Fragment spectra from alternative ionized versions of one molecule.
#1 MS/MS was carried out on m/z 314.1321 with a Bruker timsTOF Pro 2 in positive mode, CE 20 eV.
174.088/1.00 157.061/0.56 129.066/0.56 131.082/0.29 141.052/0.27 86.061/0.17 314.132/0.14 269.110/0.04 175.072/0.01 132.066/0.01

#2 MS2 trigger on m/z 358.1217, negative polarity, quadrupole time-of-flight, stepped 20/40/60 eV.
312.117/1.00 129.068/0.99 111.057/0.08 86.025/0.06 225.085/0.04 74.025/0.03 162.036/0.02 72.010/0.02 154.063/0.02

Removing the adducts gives 313.1248 from 314.1321 as [M+H]+; 313.1235 from 358.1217 as [M+HCOO]-.
Q: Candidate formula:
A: C14H17F2N3O3
Q: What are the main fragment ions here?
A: from the [M+H]+ precursor, 174.088 C6H12N3O3+; 157.061 C6H9N2O3+; 141.052 C8H7F2+; 131.082 C5H11N2O2+; 129.066 C5H9N2O2+
Q: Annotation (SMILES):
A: CC(NC(=O)N1CCOC(C(N)=O)C1)c1cccc(F)c1F
